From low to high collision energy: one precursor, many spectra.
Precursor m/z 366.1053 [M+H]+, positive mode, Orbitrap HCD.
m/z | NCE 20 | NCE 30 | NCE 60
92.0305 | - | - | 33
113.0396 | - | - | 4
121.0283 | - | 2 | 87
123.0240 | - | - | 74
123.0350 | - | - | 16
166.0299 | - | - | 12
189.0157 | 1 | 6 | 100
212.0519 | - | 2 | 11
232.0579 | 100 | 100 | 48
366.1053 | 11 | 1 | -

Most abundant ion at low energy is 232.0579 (C10H9F3NO2+); at high energy it is 189.0157 (C8H4F3O2+).
formula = C17H14F3N3O3
smiles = O=C(NCCn1cc(-c2ccco2)cn1)c1ccccc1OC(F)(F)F
